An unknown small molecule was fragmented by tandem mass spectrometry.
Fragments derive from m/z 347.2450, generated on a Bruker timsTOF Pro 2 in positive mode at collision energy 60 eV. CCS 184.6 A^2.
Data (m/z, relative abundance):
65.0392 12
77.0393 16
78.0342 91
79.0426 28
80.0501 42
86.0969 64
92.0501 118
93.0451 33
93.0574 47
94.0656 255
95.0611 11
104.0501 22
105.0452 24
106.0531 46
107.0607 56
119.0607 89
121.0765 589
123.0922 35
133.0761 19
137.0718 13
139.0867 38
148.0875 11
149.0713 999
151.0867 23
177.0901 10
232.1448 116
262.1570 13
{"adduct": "[M+H]+", "formula": "C19H30N4O2", "smiles": "CN(C)c1ccncc1C(=O)NCC1(N2CCCCC2)CCOCC1"}
